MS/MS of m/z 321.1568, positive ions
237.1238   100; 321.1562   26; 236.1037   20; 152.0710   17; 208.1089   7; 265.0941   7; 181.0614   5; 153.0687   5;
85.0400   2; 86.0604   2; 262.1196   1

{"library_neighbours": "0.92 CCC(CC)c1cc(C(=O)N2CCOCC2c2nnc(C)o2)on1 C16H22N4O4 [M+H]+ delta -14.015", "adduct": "[M+H]+", "candidate_formulas": "C14H25ClN2O4 (-2.4 ppm), C15H20N4O4 (+3.3 ppm), C17H24ClF3 (-7.3 ppm), C14H24O8 (+7.5 ppm), C14H23F2N2O2P (+9.4 ppm); 32 CHNOPSFCl formulas within 10 ppm", "formula": "C15H20N4O4", "precursor_ion": "C15H21N4O4+", "smiles": "CCC(C)c1cc(C(=O)N2CCOCC2c2nnc(C)o2)on1", "instrument": "Bruker timsTOF Pro 2", "collision_energy": "20 eV", "ccs": "179.6"}
